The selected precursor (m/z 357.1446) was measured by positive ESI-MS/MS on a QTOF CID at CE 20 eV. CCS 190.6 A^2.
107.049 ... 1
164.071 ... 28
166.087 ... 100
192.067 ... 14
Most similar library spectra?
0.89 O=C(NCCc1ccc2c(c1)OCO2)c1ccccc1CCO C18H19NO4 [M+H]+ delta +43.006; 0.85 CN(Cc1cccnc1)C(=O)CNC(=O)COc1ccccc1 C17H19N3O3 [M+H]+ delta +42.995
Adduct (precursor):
[M+H]+
Neutral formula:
C19H20N2O5
Fragment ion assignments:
192.067 C10H10NO3+; 166.087 C9H12NO2+; 164.071 C9H10NO2+
Suggested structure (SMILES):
O=C(COc1ccccc1)NCC(=O)Nc1ccc2c(c1)OCCCO2
